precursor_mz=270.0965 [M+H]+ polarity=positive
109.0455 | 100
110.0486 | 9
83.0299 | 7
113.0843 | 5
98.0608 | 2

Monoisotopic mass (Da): 269.0886. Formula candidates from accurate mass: C7H16ClN5O4 (+0.5 ppm), C13H16FNO2S (+2.4 ppm), C10H15ClF3N3 (-5.3 ppm), C13H19NOS2 (-5.9 ppm), C8H19N3O3S2 (+9.1 ppm); 18 CHNOPSFCl formulas within 10 ppm. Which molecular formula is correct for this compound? C13H16FNO2S. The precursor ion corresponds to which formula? C13H17FNO2S+. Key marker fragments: 109.0455 = fluorobenzyl. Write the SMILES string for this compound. O=C(CS(=O)Cc1ccccc1F)NCC1CC1. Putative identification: N-(cyclopropylmethyl)-2-[(2-fluorophenyl)methanesulfinyl]acetamide. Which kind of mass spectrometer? Bruker timsTOF Pro 2. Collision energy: 40 eV. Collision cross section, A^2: 155.8.
